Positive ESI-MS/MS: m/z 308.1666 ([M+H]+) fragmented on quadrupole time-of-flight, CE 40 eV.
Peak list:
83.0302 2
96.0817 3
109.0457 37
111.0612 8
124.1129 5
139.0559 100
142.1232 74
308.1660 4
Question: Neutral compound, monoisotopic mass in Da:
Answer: 307.1584
Question: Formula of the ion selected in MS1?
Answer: C17H23FNO3+
Question: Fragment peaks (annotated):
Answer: 142.1232 C8H16NO+; 139.0559 C8H8FO+; 109.0457 C7H6F+
Question: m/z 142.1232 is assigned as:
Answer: C8H16NO+
Question: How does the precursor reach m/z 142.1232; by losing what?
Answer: C9H7FO2
Question: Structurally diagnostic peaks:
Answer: 109.0457 = fluorobenzyl
Question: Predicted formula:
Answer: C17H22FNO3
Question: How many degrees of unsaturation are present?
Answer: 7
Question: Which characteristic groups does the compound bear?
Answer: amide; methoxy; benzene ring; pyrrolidine; aryl fluoride
Question: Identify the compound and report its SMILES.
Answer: COc1ccc(F)cc1CC(=O)N1CCC2(CCCOC2)C1
